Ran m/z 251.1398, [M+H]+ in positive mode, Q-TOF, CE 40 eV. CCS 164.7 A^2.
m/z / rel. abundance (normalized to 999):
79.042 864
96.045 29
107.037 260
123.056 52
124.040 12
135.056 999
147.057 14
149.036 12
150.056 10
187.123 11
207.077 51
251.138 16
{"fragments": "207.077 C10H11N2O3+, 135.056 C7H7N2O+, 123.056 C6H7N2O+, 107.037 C6H5NO+, 79.042 C5H5N+", "formula": "C13H18N2O3", "name": "2-ethyl-2-{[(pyridin-4-yl)formamido]methyl}butanoic acid", "smiles": "CCC(CC)(CNC(=O)c1ccncc1)C(=O)O"}
